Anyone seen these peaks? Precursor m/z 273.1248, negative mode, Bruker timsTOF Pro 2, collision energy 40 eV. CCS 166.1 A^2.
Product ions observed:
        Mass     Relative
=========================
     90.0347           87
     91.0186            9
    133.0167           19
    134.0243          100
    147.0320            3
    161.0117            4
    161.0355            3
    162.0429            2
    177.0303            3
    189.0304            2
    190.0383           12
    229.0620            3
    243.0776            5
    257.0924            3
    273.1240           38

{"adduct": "[M-H]-", "neutral_mass": "274.1317", "fragments": "243.0776 C13H11N2O3-, 190.0383 C9H6N2O3-, 134.0243 C7H4NO2-, 133.0167 C7H3NO2-, 90.0347 C6H4N-", "formula": "C15H18N2O3", "rdbe": "8", "groups": "amide; benzene ring", "smiles": "CC(C)C1(CNC(=O)c2cccc3oc(=O)[nH]c23)CC1"}
